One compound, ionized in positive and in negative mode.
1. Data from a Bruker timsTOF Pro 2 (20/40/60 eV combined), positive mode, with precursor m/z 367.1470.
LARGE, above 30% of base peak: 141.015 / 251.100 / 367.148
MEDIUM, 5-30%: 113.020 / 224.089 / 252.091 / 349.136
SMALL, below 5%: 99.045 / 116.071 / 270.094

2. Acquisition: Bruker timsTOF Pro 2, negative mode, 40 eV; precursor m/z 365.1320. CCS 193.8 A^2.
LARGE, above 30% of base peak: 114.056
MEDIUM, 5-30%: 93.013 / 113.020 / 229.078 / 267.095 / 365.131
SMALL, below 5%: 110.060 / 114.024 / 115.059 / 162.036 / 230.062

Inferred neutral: 366.1397 from 367.1470 as [M+H]+; 366.1393 from 365.1320 as [M-H]-
Which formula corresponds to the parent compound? C18H20F2N2O4. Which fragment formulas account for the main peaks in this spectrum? from the [M+H]+ precursor, 349.136 C18H19F2N2O3+, 251.100 C13H13F2N2O+, 224.089 C12H12F2NO+, 141.015 C7H3F2O+, 113.020 C6H3F2+. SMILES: O=C(NCC1(C(=O)O)CC1)C1CCN(C(=O)c2ccc(F)cc2F)CC1. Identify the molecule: 1-({[1-(2,4-difluorobenzoyl)piperidin-4-yl]formamido}methyl)cyclopropane-1-carboxylic acid.
